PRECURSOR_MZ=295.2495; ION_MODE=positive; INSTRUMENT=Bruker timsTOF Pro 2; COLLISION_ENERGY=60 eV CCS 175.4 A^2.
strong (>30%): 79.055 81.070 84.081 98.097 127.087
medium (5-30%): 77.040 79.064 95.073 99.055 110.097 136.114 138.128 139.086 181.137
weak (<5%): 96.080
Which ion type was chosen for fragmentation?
[M+H]+
Candidate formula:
C16H30N4O
Q: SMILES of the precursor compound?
NC1CCCCC1NC(=O)NC1CCN(CC2CC2)CC1
